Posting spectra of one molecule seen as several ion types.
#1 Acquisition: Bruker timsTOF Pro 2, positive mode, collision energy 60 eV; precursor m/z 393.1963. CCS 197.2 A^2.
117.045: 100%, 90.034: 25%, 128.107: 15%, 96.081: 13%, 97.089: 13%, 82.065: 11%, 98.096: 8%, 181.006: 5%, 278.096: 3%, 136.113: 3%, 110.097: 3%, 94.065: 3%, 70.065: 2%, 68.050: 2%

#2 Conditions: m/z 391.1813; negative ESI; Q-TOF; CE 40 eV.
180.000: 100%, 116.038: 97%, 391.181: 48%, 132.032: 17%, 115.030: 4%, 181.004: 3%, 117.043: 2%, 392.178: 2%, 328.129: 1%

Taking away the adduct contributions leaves 392.1890 from 393.1963 as [M+H]+; 392.1886 from 391.1813 as [M-H]-.
{"formula": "C19H28N4O3S", "fragments": "from the [M-H]- precursor, 180.000 C7H4N2O2S-; 116.038 C7H4N2-; 115.030 C7H3N2-", "smiles": "Cc1ncc(S(=O)(=O)N2CCC(CN3CC(C)OC(C)C3)CC2)cc1C#N"}
